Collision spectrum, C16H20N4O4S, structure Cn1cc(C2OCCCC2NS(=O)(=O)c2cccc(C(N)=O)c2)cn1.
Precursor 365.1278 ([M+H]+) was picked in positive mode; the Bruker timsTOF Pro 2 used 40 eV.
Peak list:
83.0605, 9 [C4H7N2+]
95.0609, 40 [C5H7N2+]
98.0604, 31 [C5H8NO+]
109.0767, 9 [C6H9N2+]
120.0451, 6 [C7H6NO+]
121.0761, 8 [C7H9N2+]
123.0559, 3 [C6H7N2O+]
135.0923, 6 [C8H11N2+]
136.0875, 25 [C7H10N3+]
137.0713, 18 [C7H9N2O+]
137.0952, 72
150.1039, 7 [C8H12N3+]
162.1034, 4 [C9H12N3+]
165.1031, 100 [C9H13N2O+]
181.1215, 24
184.0074, 4 [C7H6NO3S+]
Collision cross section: 175.8
